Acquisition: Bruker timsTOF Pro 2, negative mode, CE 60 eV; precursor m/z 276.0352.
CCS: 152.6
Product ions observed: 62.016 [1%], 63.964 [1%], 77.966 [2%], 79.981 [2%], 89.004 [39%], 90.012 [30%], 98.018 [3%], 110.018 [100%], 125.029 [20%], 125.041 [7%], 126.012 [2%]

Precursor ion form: [M-H]-. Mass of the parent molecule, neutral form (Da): 277.0420. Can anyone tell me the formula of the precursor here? C10H11FNO5S-. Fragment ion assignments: 125.041 C7H6FO-, 110.018 C6H3FO-, 89.004 C6HO-. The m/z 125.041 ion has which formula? C7H6FO-. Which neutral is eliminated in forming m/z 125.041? C3H5NO4S. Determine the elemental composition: C10H12FNO5S. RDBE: 5. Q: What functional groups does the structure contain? carboxylic acid; methoxy; sulfonamide; benzene ring; aryl fluoride. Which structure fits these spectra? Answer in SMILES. c1c(S(=O)(=O)NC(C)C(=O)O)ccc(F)c1OC. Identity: (2R)-2-(4-fluoro-3-methoxybenzenesulfonamido)propanoic acid.
